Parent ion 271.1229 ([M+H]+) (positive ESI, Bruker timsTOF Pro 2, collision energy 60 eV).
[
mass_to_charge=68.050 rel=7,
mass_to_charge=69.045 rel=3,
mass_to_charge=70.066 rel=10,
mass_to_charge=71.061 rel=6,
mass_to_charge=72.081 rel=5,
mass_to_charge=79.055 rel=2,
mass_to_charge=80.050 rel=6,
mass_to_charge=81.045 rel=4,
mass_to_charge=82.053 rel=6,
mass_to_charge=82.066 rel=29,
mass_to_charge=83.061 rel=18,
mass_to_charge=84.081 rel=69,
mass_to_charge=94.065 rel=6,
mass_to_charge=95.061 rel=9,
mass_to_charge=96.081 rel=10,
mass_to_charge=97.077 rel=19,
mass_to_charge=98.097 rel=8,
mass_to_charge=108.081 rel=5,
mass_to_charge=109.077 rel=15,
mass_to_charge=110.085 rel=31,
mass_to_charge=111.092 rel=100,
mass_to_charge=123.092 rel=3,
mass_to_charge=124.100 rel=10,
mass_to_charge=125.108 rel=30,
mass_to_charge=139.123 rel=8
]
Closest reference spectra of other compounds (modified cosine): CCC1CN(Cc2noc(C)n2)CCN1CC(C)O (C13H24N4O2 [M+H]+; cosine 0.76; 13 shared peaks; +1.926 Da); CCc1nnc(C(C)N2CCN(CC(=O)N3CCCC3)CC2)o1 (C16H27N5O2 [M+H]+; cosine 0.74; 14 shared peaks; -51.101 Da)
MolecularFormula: C11H18N4O2S
What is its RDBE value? 5
Propose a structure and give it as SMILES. CC1CN(C2CC2)CCN1S(=O)(=O)c1ncc[nH]1
